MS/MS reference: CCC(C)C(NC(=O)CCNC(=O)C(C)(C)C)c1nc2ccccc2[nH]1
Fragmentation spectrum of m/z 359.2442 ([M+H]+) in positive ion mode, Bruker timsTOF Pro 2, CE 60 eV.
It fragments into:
tall [> 30 %]: 131.0610 [C8H7N2+],132.0688 [C8H8N2+],145.0766,187.1235 [C12H15N2+]. medium [5–30 %]: 92.0501 [C6H6N+],104.0500,119.0610 [C7H7N2+],157.0766 [C10H9N2+],158.0832 [C10H10N2+],159.0914 [C10H11N2+],171.0922 [C11H11N2+],172.0999 [C11H12N2+].
CCS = 190.5
